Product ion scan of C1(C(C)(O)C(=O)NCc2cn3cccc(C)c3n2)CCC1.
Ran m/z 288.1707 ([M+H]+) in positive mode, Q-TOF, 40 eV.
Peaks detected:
+++ 30-100%: 145.0764 [C9H9N2+]
++ 5-30%: 119.0608 [C7H7N2+]
+ 0-5%: 81.0698 [C6H9+]
CCS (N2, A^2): 168.5
